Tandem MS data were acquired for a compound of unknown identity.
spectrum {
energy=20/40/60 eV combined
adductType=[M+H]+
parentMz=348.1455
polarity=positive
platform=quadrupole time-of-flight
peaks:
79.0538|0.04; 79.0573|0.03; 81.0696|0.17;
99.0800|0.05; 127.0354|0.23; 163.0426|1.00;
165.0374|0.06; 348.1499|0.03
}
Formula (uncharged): C16H23F2NO3S. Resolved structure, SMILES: CC(CCc1ccc(F)c(F)c1)NS(=O)(=O)CC1CCOCC1.
